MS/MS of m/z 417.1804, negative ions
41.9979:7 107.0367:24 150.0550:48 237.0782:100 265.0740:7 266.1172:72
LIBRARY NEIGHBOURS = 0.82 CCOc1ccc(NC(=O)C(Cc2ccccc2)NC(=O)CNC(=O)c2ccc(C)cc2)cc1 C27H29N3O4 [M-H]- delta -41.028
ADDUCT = [M-H]-
FORMULA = C25H26N2O4
FRAGMENTS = 266.1172 C17H16NO2-; 265.0740 C16H11NO3-; 237.0782 C15H11NO2-; 150.0550 C8H8NO2-; 107.0367 C6H5NO-; 41.9979 CNO-
GROUPS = amide; methoxy; benzene ring
SMILES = CCOc1ccc(NC(=O)C(Cc2ccccc2)NC(=O)c2ccc(OC)cc2)cc1
INSTRUMENT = Orbitrap ID-X
COLLISION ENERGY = 30% (normalized)
